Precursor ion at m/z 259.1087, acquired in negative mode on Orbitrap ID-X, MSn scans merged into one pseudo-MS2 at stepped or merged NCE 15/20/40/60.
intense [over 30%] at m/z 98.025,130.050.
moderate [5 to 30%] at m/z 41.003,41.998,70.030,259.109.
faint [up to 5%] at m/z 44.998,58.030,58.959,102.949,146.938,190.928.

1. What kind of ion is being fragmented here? [M-H]-
2. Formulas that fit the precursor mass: C14H16N2O3 (-0.4 ppm), C6H18ClFN6O2 (-1.6 ppm), C11H20ClF3O (+1.9 ppm), C10H20F3O2P (+2.6 ppm), C8H17N6O2P (+3.5 ppm); 11 CHNOPSFCl formulas within 5 ppm
3. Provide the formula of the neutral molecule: C14H16N2O3
4. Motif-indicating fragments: 41.998 = cyanate
5. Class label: Organic acids and derivatives / Carboxylic acids and derivatives
6. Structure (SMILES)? COC(=O)C(Cc1c[nH]c2ccccc12)NC(C)=O
